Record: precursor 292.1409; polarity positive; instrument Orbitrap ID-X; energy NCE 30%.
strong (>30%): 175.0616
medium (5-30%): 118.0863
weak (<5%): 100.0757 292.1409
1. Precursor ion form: [M+H]+
2. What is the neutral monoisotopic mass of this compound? 291.1331
3. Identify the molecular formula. C13H17N5O3
4. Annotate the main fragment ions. 175.0616 C8H7N4O+, 118.0863 C5H12NO2+
5. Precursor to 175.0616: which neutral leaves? C5H11NO2
6. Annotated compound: (2S,4S)-4-hydroxy-2-(hydroxymethyl)-N-{2-methyl-[1,2,4]triazolo[1,5-a]pyridin-6-yl}pyrrolidine-1-carboxamide
7. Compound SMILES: Cc1nc2ccc(NC(=O)N3CC(O)CC3CO)cn2n1
